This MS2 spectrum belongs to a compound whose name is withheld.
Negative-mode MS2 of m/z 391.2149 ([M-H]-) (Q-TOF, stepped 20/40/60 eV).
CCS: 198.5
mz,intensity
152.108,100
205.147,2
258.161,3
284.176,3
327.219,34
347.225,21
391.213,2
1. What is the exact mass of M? 392.2224
2. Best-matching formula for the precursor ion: C20H28FN4O3-
3. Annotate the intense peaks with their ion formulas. 347.225 C19H28FN4O-, 327.219 C19H27N4O-, 152.108 C9H14NO-
4. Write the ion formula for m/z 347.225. C19H28FN4O-
5. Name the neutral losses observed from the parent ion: CO2 (carbon dioxide) to 347.225
6. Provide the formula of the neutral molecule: C20H29FN4O3
7. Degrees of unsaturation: 8
8. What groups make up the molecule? carboxylic acid, amide, tertiary amine, pyrrolidine, pyrazole
9. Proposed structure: CN(CC1CC(F)CN1Cc1cnn(C)c1)C(=O)C1(C(=O)O)CC2CCC1C2
